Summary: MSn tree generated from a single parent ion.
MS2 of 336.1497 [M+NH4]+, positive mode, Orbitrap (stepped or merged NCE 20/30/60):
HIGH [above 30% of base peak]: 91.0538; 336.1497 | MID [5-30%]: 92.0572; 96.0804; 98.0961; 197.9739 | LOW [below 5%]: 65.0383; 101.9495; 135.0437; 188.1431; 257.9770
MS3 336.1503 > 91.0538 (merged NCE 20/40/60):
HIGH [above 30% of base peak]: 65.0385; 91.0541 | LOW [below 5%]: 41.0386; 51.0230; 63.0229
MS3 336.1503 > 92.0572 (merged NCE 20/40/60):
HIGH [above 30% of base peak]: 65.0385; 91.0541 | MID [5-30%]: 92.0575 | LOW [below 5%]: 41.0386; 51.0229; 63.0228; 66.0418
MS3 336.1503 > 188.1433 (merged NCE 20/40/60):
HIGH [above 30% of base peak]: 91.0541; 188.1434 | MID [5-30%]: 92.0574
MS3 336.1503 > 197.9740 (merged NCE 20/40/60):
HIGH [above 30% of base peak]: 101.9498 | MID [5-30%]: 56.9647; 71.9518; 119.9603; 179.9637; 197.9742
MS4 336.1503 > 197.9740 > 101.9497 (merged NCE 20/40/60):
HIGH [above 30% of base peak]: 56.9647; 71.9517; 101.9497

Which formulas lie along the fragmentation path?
C15H22N5O2S+ -(C8H15N5O2S)-> C7H7+
{"formula": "C15H18N4O2S", "smiles": "O=S(=O)(Cc1ccccc1)Nc1cnc(N2CCCC2)nc1"}
